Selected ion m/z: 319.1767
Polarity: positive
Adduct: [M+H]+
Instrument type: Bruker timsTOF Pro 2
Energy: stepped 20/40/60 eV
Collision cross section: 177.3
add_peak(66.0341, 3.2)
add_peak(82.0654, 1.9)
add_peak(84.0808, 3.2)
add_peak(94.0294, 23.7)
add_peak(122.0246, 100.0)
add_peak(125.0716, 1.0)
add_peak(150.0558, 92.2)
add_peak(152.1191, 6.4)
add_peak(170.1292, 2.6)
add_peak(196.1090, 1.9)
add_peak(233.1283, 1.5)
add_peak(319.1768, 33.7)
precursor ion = C16H23N4O3+
formula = C16H22N4O3
rdbe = 8
smiles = CCOc1ccc(C(=O)N2CCC(N3CCNC3=O)CC2)cn1
